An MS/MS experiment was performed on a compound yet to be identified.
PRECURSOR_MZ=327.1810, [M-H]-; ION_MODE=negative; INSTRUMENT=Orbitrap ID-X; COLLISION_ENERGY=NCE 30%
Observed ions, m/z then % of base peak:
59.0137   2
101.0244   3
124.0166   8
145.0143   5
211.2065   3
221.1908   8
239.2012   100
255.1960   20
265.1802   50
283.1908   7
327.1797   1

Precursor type [M-H]-; M(neutral) = 327.1810 + 1.0073 = 328.1883 Da.
Searched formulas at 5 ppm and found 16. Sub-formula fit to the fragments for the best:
C15H30F2O3S -0.3 ppm, 92%
C17H28O6 -1.0 ppm, 100%
C11H29N4O5P +2.2 ppm, 97%
C10H28N6O4S -3.0 ppm, 89%
Annotation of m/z 211.2065 as C14H27O- requires C17H28O6; C11H29N4O5P cannot supply it.
Highest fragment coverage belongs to C17H28O6, which deviates by -1.0 ppm and has RDBE 4.
Can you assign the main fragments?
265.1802 C16H25O3-, loss of CH2O3
255.1960 C15H27O3-, loss of C2O3
239.2012 C15H27O2-, loss of C2O4
221.1908 C15H25O-, loss of C2H2O5
124.0166 C6H4O3-, loss of C11H23O3
Fragment-to-structure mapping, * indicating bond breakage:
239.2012 *C(CCCCCCCCCC)C1(*)CCC(=O)O1
Assigned: Spiculisporic acid / C17H28O6 / CCCCCCCCCCC(C(=O)O)C1(C(=O)O)CCC(=O)O1
What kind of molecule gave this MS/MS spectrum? Carboxylic acids and derivatives / Tricarboxylic acids and derivatives
